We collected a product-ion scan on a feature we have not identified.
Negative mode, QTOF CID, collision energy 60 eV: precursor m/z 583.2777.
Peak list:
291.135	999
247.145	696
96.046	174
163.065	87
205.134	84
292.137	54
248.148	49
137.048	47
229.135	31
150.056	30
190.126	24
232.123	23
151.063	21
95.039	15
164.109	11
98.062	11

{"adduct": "[2M-H]-", "formula": "C15H20N2O4", "smiles": "Cc1noc(C)c1C(=O)N1CCC(C(=O)O)C2CCCC21"}
